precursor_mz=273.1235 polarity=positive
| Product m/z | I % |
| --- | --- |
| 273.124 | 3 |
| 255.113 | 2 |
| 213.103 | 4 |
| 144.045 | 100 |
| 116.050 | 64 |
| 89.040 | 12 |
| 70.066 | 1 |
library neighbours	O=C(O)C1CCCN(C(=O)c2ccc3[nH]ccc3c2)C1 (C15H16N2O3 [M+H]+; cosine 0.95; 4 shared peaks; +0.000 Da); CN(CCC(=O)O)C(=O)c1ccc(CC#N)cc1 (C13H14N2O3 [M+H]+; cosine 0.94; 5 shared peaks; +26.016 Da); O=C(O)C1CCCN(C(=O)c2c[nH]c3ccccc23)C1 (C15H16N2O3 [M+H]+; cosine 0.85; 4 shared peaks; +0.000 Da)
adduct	[M+H]+
neutral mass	272.1161
candidate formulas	C15H16N2O3 (+0.5 ppm), C12H20ClF3O (+2.7 ppm), C9H18F2N2O5 (-7.9 ppm), C7H21ClN6OS (-8.8 ppm), C8H21N2O6P (+9.2 ppm); 28 CHNOPSFCl formulas within 10 ppm
formula	C15H16N2O3
fragments	213.103 C13H13N2O+; 144.045 C9H6NO+; 116.050 C8H6N+
smiles	O=C(O)CC1CCCN1C(=O)c1cccc2cc[nH]c12
instrument	Bruker timsTOF Pro 2
collision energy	20/40/60 eV combined
ccs	160.5
